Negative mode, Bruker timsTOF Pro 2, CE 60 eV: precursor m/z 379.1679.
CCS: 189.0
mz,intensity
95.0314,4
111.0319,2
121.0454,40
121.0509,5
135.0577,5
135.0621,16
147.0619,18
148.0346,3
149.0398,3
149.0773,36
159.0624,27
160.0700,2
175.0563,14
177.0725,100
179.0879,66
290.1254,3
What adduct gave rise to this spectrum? [M+HCOO]-. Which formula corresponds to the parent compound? C18H23FN2O3. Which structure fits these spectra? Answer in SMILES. CN1CC(C(=O)NCC2(c3cccc(F)c3)CCOCC2)CC1=O.
